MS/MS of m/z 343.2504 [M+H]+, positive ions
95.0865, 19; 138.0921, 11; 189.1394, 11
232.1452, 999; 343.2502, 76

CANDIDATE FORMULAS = C14H32F2N4O3 (-3.3 ppm), C20H30N4O (+3.4 ppm), C20H38S2 (+4.8 ppm), C13H27FN10 (+7.9 ppm); 13 CHNOPSFCl formulas within 10 ppm
FORMULA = C20H30N4O
PRECURSOR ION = C20H31N4O+
GROUPS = urea; pyridine; piperidine; pyrrolidine
SMILES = O=C(NCCC1CCN(c2ccncc2)CC1)N1CC2CCCC2C1
INSTRUMENT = Bruker timsTOF Pro 2
COLLISION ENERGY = 40 eV
CCS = 190.9
